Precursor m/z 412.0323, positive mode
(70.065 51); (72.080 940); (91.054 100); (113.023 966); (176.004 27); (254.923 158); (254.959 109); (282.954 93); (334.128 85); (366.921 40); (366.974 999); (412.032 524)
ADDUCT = [M+H]+
NEUTRAL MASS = 411.0252
FORMULA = C16H18BrN3O3S
SMILES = c1c(Br)ccc2nc(N(CCN(C)C)C(=O)C3=COCCO3)sc12
INSTRUMENT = Orbitrap ID-X, MSn scans merged into one pseudo-MS2
COLLISION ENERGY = NCE 20/30/40/60 merged
